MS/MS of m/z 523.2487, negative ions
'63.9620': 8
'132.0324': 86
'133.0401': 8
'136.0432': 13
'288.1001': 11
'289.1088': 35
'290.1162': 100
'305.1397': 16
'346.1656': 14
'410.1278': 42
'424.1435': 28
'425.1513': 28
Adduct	[M-H]-
Neutral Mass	524.2570
Candidate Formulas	C27H36N6O3S (-1.9 ppm), C24H46Cl2N4S2 (+3.6 ppm), C18H36F4N6O7 (-4.2 ppm); 150 CHNOPSFCl formulas within 5 ppm
Formula	C27H36N6O3S
Fragments	424.1435 C21H22N5O3S-; 410.1278 C20H20N5O3S-; 136.0432 C4H10NO2S-; 63.9620 O2S-
Class	Benzene and substituted derivatives / Benzenesulfonamides
Groups	tertiary amine, aniline nitrogen, sulfonamide, benzene ring, pyrrolidine, pyrimidine
Smiles	Cc1cnc(Nc2ccc(OCCN3CCCC3)cc2)nc1Nc1cccc(S(=O)(=O)NC(C)(C)C)c1
Name	Fedratinib
Instrument	Orbitrap ID-X
Collision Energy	NCE 60%
